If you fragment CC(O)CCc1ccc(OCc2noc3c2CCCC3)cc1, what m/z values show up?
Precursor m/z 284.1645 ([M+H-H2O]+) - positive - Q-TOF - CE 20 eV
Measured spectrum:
30-100%: 136.0760 [C8H10NO+] 161.0966 [C11H13O+] 242.1179 [C15H16NO2+] 284.1654 [C18H22NO2+]
5-30%: 137.0848 [C8H11NO+] 198.1049 214.1234 [C14H16NO+] 230.1183 [C14H16NO2+]
0-5%: 108.0812 [C7H10N+] 119.0502 [C8H7O+] 256.1693 [C17H22NO+]
